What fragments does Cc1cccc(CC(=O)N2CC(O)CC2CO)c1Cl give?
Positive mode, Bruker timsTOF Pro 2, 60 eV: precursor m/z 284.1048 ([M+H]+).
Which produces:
77.0387 0.593 = C6H5+
80.0500 0.037 = C5H6N+
82.0653 0.137 = C5H8N+
89.0390 0.028 = C7H5+
100.0785 0.024
102.0467 0.088 = C8H6+
103.0546 0.810 = C8H7+
118.0869 0.030 = C5H12NO2+
139.0314 1.000 = C8H8Cl+
